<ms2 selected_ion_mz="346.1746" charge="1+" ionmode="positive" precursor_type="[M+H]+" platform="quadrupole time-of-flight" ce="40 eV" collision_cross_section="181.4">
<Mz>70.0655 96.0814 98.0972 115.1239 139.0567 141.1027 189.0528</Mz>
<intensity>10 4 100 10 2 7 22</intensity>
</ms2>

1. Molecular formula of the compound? C16H22F3N3O2
2. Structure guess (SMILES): C1CN(C)CCC1NC(=O)NC(c1ccc(OC)cc1)C(F)(F)F
